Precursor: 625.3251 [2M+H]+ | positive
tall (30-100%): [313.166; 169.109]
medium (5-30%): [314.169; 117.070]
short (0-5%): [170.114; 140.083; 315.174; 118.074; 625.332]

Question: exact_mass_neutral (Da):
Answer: 312.1586
Question: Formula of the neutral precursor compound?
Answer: C17H20N4O2
Question: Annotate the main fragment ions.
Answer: 313.166 C17H21N4O2+, 169.109 C7H13N4O+, 117.070 C9H9+
Question: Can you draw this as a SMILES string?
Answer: O=C(C1Cc2ccccc2C1)N1CCCC(c2nc(=O)[nH][nH]2)C1
Question: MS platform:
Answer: Bruker timsTOF Pro 2
Question: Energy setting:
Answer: 20/40/60 eV combined
Question: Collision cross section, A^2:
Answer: 233.8
